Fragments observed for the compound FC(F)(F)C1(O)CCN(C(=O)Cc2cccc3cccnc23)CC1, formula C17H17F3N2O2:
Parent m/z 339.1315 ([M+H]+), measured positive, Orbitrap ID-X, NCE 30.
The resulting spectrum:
170.0597	999	C11H8NO+
160.0754	98
142.0649	56	C10H8N+
